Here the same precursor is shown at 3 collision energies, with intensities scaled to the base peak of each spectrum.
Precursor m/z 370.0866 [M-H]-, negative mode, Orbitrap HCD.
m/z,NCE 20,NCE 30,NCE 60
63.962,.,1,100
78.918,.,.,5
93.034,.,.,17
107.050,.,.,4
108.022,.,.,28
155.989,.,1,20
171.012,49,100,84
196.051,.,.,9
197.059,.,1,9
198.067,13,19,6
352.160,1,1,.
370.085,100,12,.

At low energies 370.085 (C18H16N3O4S-) dominates the spectrum; 63.962 (O2S-) does so at high energies.
Annotated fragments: 198.067 C11H8N3O-; 171.012 C7H7O3S-; 155.989 C6H4O3S-; 93.034 C6H5O-; 63.962 O2S-
Top-ranked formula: C18H17N3O4S
To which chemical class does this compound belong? Benzene and substituted derivatives / Benzenesulfonamides
Annotated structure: COc1ccc(S(=O)(=O)Nc2cccnc2Nc2ccc(O)cc2)cc1
